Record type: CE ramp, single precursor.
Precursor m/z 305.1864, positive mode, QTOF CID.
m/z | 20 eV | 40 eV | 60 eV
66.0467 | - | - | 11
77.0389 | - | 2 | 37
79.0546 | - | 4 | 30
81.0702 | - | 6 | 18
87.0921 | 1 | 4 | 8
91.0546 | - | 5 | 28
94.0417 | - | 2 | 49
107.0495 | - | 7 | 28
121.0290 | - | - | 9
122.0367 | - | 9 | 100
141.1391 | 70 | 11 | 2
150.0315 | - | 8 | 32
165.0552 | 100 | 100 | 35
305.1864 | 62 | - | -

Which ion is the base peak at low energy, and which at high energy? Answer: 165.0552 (C9H9O3+) and 122.0367 (C7H6O2+), respectively.
{"adduct": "[M+H]+", "fragments": "165.0552 C9H9O3+; 150.0315 C8H6O3+; 141.1391 C8H17N2+; 122.0367 C7H6O2+; 107.0495 C7H7O+; 94.0417 C6H6O+; 91.0546 C7H7+; 81.0702 C6H9+", "formula": "C17H24N2O3", "smiles": "COc1cc(C)cc(C(=O)N2CCN(CC3CC3)CC2)c1O", "name": "2-[4-(cyclopropylmethyl)piperazine-1-carbonyl]-6-methoxy-4-methylphenol"}
